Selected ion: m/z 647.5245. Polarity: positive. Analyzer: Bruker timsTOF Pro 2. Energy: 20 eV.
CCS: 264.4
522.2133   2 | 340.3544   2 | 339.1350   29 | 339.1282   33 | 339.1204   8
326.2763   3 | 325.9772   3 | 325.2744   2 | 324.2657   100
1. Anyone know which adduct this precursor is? [2M+H]+
2. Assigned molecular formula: C18H33N3O2
